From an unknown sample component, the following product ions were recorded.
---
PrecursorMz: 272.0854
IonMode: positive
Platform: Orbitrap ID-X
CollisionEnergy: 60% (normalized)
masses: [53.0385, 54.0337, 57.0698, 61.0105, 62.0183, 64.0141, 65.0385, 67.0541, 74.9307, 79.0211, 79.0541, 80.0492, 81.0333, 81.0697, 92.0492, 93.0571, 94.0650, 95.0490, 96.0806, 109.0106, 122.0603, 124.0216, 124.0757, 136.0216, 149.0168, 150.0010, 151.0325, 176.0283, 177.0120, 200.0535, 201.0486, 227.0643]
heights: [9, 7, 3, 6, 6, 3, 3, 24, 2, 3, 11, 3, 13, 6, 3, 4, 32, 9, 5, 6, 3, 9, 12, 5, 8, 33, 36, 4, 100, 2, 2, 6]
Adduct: [M+H]+
Precursor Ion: C14H14N3OS+
Formula: C14H13N3OS
Smiles: O=c1c2c([nH]n1-c1nc3ccccc3s1)CCCC2
